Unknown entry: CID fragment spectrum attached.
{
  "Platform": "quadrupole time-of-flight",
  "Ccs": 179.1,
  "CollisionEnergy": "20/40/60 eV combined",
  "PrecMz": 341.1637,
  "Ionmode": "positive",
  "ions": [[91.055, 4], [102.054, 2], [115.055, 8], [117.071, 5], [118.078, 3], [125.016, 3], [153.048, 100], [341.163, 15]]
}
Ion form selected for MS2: [M+H]+
Dominant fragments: 153.048 C9H10Cl+, 117.071 C9H9+, 115.055 C9H7+, 91.055 C7H7+
Assign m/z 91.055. C7H7+
What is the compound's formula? C17H25ClN2O3
Anyone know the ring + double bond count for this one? 6
Suggested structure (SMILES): Cc1cc(Cl)cc(C)c1CN1CCOC(CN(C)CC(=O)O)C1
